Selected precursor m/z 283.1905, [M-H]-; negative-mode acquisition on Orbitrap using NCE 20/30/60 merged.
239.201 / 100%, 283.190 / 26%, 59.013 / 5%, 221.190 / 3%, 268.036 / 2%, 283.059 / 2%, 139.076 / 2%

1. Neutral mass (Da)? 284.1988
2. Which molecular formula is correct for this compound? C16H28O4
3. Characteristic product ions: 59.013 = acetate or sugar cross-ring ion
4. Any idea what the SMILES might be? CCCCCCC1OC23OC1CCC2CCC(O)C3O
